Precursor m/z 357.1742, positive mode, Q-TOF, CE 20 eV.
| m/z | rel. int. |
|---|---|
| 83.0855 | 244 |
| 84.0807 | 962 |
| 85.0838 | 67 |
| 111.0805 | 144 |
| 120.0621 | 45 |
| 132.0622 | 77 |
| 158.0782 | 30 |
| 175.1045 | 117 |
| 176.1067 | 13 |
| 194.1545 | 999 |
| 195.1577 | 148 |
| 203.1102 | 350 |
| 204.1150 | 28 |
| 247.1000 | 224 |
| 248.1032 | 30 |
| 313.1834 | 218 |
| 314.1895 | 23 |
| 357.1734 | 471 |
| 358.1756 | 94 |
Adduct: [M+H]+
Calculate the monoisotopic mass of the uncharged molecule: 356.1660
Write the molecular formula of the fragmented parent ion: C16H23F2N4O3+
Fragment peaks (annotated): 313.1834 C15H23F2N4O+; 247.1000 C9H13F2N4O2+; 203.1102 C8H13F2N4+; 194.1545 C12H20NO+; 111.0805 C7H11O+; 84.0807 C5H10N+; 83.0855 C6H11+
Determine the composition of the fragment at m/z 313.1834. C15H23F2N4O+
What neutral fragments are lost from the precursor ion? CO2 (carbon dioxide) to 313.1834
Can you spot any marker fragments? 84.0807 = tetrahydropyridinium (piperidine type)
Molecular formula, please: C16H22F2N4O3
What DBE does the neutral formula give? 7
Functional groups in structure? carboxylic acid; amide; piperidine
Structural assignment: CC1(C)CC(C(=O)N2CCC(n3nnc(C(=O)O)c3C(F)F)CC2)C1
